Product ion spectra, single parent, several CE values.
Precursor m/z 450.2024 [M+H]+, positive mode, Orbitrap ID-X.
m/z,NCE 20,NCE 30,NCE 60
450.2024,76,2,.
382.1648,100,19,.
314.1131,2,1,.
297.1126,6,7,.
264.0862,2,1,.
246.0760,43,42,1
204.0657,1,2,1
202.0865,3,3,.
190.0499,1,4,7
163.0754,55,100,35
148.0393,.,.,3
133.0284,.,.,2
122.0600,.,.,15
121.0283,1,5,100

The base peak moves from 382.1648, C22H24NO5+, at the lowest energy to 121.0283, C7H5O2+, at the highest.
What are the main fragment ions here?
382.1648 C22H24NO5+; 246.0760 C13H12NO4+; 163.0754 C10H11O2+; 122.0600 C7H8NO+; 121.0283 C7H5O2+
Proposed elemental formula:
C25H27N3O5
Molecular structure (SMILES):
CCCOc1ccc(C(O)=C2C(=O)C(=O)N(CCCn3ccnc3)C2c2ccc(C)o2)cc1
